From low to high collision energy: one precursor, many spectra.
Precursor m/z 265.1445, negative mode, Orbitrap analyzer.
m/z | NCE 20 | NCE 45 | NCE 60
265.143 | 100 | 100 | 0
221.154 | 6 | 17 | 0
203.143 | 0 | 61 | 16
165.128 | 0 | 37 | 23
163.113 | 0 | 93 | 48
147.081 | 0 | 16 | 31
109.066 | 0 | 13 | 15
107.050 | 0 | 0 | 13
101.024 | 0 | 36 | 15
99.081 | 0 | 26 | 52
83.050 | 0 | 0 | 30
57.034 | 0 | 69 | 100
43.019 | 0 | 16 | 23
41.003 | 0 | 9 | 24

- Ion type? [M-H]-
- Main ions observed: 221.154 C14H21O2-, 203.143 C14H19O-, 165.128 C11H17O-, 163.113 C11H15O-, 147.081 C10H11O-, 109.066 C7H9O-, 107.050 C7H7O-, 101.024 C4H5O3-
- Formula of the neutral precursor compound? C15H22O4
- What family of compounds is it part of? Diterpenoids
- Proposed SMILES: CC1C(=O)CC2C3C(O)CC(C(=O)O)C12CC3(C)C
